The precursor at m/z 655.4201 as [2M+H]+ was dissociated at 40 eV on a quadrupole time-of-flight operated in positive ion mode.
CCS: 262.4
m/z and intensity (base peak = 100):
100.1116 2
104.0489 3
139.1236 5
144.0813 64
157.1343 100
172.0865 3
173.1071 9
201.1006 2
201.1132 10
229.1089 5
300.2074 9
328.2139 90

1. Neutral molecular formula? C18H25N5O
2. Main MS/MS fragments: 328.2139 C18H26N5O+; 229.1089 C12H13N4O+; 201.1132 C11H13N4+; 157.1343 C8H17N2O+; 139.1236 C8H15N2+
3. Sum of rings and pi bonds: 9
4. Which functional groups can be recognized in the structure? amide; secondary amine; benzene ring
5. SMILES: CC(NCC(=O)N1CCCCCC1)c1cn(-c2ccccc2)nn1
